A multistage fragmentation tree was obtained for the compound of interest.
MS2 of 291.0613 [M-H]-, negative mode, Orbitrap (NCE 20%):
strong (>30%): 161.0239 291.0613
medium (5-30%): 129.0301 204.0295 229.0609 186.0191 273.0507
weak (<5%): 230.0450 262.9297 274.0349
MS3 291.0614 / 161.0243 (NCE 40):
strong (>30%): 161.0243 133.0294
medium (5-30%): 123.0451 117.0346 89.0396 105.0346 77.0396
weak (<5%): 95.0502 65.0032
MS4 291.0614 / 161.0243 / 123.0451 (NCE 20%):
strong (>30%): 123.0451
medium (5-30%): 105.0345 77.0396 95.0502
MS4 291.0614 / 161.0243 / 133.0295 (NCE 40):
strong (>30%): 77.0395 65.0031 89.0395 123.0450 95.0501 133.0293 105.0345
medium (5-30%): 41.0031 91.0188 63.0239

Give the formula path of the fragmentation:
C13H11N2O6-, minus C4H6N2O3 gives C9H5O3-, minus CO gives C8H5O2-
Provide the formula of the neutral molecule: C13H12N2O6
Report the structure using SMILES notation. NC(CNC(=O)c1cc2ccc(O)cc2oc1=O)C(=O)O
What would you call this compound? HADA
